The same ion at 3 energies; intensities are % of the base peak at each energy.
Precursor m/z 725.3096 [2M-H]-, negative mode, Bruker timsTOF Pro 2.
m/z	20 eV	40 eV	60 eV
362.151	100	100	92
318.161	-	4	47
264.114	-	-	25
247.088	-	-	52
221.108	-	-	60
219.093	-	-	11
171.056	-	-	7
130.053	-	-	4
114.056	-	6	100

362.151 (C21H20N3O3-) dominates at low energy and 114.056 (C5H8NO2-) at high energy.
Determine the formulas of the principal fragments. 362.151 C21H20N3O3-; 318.161 C20H20N3O-; 264.114 C16H14N3O-; 247.088 C16H11N2O-; 221.108 C15H13N2-; 219.093 C15H11N2-; 114.056 C5H8NO2-. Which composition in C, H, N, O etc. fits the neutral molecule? C21H21N3O3. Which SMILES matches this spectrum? O=C(O)C1CCN(C(=O)CCc2nc3ccccc3n2-c2ccccc2)C1. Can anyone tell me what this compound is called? 1-[3-(1-phenyl-1H-1,3-benzodiazol-2-yl)propanoyl]pyrrolidine-3-carboxylic acid.
